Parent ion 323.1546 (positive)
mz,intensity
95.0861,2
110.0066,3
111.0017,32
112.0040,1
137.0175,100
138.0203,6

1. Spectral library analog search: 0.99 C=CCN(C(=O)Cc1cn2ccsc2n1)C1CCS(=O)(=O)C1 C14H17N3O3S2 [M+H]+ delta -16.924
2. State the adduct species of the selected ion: [M+H]+
3. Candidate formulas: C15H22N4O2S (+3.0 ppm), C17H23ClN2O2 (+7.8 ppm), C19H24ClFO (-8.2 ppm); 39 CHNOPSFCl formulas within 10 ppm
4. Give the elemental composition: C15H22N4O2S
5. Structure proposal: COCCC1(CNC(=O)NCc2cn3ccsc3n2)CCC1
6. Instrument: Bruker timsTOF Pro 2
7. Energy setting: 60 eV
